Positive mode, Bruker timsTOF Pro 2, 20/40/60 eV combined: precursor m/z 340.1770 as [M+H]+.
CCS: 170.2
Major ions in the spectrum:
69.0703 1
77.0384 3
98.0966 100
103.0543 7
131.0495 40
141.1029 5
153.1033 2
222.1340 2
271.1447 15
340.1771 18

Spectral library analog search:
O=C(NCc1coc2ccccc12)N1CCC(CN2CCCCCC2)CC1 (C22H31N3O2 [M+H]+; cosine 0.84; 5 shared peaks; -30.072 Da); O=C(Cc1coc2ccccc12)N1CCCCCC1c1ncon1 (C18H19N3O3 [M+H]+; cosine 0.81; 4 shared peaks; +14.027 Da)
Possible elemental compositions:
C18H21N5O2 (+0.6 ppm), C14H29NO6S (-5.4 ppm), C11H26FN7S2 (+6.5 ppm), C11H26N5O5P (+7.6 ppm); 31 CHNOPSFCl formulas within 10 ppm
Which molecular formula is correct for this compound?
C18H21N5O2
Best-matching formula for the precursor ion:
C18H22N5O2+
Peak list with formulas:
271.1447 C16H19N2O2+; 131.0495 C9H7O+; 98.0966 C6H12N+
Annotated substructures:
urea; benzene ring; piperidine; furan
Propose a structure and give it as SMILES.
O=C(NCc1coc2ccccc12)N1CCC(Cn2cnnc2)CC1
Which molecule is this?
N-[(1-benzofuran-3-yl)methyl]-4-[(4H-1,2,4-triazol-4-yl)methyl]piperidine-1-carboxamide
